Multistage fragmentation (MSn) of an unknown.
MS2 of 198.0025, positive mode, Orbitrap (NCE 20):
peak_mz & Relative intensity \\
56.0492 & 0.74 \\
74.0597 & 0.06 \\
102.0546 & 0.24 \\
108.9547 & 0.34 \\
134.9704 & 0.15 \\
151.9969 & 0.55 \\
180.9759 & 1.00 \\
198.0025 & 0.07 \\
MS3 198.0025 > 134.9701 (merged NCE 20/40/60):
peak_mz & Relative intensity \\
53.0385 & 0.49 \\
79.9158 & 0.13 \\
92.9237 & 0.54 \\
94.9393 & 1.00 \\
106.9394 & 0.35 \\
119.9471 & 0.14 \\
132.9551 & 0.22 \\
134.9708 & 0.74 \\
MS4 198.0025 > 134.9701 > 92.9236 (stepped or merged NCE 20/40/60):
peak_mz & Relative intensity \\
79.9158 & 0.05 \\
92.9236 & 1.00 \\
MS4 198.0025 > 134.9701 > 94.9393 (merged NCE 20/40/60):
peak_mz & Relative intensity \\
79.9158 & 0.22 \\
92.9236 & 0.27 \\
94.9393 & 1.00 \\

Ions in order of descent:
C5H12NO2Se+ -(CH5NO2)-> C4H7Se+ -(C3H6)-> CHSe+
C5H12NO2Se+ -(CH5NO2)-> C4H7Se+ -(C3H4)-> CH3Se+
Ion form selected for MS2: [M+H]+. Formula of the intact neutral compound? C5H11NO2Se. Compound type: Organic acids and derivatives > Carboxylic acids and derivatives > Amino acids, peptides, and analogues. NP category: Amino acids and Peptides; Small peptides. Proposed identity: L-selenomethionine. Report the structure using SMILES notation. C[Se]CCC(N)C(=O)O.
